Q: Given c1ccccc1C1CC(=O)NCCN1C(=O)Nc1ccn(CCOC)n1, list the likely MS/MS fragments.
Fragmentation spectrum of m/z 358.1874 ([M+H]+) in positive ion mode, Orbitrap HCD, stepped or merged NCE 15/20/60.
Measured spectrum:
44.049 (9) C2H6N+
59.049 (25) C3H7O+
70.028 (6) C3H4NO+
81.044 (4) C4H5N2+
86.060 (5) C4H8NO+
87.055 (7) C3H7N2O+
103.054 (23) C8H7+
105.070 (4) C8H9+
110.035 (3) C4H4N3O+
110.071 (16) C5H8N3+
131.049 (41) C9H7O+
136.050 (46) C6H6N3O+
142.097 (41) C6H12N3O+
168.077 (52) C7H10N3O2+
174.091 (44) C11H12NO+
175.087 (3) C10H11N2O+
191.118 (100) C11H15N2O+
217.097 (4) C12H13N2O2+
254.125 (52) C10H16N5O3+
358.187 (19) C18H24N5O3+
